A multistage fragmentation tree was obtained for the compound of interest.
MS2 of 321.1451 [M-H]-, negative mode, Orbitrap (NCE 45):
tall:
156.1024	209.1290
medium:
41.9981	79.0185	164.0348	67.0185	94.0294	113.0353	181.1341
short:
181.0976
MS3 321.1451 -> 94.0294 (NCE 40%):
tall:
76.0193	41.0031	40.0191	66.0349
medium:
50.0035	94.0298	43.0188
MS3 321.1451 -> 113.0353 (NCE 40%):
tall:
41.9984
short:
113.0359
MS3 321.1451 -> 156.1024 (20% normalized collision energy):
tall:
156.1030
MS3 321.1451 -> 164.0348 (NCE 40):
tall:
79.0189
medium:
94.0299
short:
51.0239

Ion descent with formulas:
C16H21N2O5- -(C11H17NO4)-> C5H4NO-
C16H21N2O5- -(C12H16O3)-> C4H5N2O2-
C16H21N2O5- -(C8H7NO3)-> C8H14NO2-
C16H21N2O5- -(C8H15NO2)-> C8H6NO3-
Q: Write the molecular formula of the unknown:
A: C16H22N2O5
Q: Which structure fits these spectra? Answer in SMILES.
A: C(CC1CCCN(C(=O)C(C)NC(=O)c2ccco2)C1)C(=O)O
